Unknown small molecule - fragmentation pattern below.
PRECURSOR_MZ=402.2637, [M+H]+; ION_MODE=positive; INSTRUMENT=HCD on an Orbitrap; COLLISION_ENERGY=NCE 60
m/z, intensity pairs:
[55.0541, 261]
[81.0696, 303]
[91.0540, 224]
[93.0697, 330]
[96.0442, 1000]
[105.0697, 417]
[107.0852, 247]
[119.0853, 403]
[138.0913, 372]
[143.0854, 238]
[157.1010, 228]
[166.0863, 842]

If [M+H]+ is correct, the neutral compound is 402.2637 - 1.0073 = 401.2564 Da.
For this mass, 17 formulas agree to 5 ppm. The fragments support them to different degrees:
C24H35NO4 -0.5 ppm, 100%
C19H36ClN5O2 +1.7 ppm, 90%
C18H36N5O3P +2.1 ppm, 90%
C17H35N7O2S -2.2 ppm, 90%
Formula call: C24H35NO4 | -0.5 ppm | RDBE 8
Fragment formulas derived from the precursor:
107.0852 C8H11+, loss of C16H25NO4
96.0442 C5H6NO+, loss of C19H30O3
81.0696 C6H9+, loss of C18H27NO4
55.0541 C4H7+, loss of C20H29NO4
Product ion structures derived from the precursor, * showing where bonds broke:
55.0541 *CC(C)C
Result: Aspochalasin D | C24H35NO4 | CC1=CC2C=C(C)C(C)C3C(CC(C)C)NC(=O)C23C(=O)C=CC(O)C(O)CC1
Pathway/superclass/class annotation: Alkaloids / Pseudoalkaloids / Cytochalasan alkaloids
